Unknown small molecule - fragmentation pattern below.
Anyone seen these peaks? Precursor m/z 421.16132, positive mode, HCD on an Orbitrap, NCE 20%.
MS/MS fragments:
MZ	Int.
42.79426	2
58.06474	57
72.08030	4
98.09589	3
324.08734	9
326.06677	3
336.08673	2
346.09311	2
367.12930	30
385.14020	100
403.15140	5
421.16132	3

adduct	[M+H]+
neutral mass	420.1541
precursor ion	C21H29N2O3S2+
neutral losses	H2O (water) to 403.15140, H4O2 (two waters) to 385.14020
formula	C21H28N2O3S2
rdbe	9
groups	ketone, alcohol, tertiary amine, piperidine, thiophene
smiles	CN1CCC(O)(c2ccsc2C(=O)c2sccc2C2(O)CCN(C)CC2)CC1
